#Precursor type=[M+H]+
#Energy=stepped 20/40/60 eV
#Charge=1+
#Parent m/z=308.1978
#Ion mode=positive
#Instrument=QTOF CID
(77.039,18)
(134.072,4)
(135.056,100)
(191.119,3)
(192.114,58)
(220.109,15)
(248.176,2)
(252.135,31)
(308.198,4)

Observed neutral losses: C4H8 (butene) to 252.135
Neutral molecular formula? C16H25N3O3
Give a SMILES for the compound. COC(=O)C(C)(C)NC(=O)c1cc(C2CC2)n(C(C)(C)C)n1
